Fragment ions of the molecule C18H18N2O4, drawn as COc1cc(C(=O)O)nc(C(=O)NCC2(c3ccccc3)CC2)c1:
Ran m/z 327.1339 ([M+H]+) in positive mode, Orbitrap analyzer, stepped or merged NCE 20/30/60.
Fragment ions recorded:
strong (>30%): 91.054 103.054 131.085 197.056
medium (5-30%): 116.062 124.039 129.070 170.045 327.134
weak (<5%): 92.013 95.049 115.054 152.034 309.124
